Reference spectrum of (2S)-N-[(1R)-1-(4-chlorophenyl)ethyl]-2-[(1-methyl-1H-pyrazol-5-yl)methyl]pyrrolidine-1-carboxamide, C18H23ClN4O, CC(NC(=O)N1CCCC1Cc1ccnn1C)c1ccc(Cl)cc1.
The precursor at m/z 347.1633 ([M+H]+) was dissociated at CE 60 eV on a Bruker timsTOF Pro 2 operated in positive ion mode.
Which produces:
103.055 ... 1.00
70.066 ... 0.86
97.077 ... 0.54
139.031 ... 0.48
77.039 ... 0.25
95.061 ... 0.17
192.113 ... 0.06
121.077 ... 0.06
123.056 ... 0.04
102.047 ... 0.03
94.066 ... 0.03
68.050 ... 0.03
